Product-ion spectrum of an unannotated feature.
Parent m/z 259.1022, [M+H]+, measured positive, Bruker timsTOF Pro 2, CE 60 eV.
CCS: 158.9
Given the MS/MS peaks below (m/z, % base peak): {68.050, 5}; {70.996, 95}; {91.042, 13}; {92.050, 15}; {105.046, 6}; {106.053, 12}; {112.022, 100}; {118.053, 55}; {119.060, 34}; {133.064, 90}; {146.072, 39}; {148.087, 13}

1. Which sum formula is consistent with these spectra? C13H14N4S
2. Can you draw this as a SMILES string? Cc1ncc(CN(C)c2nc3ccccc3[nH]2)s1
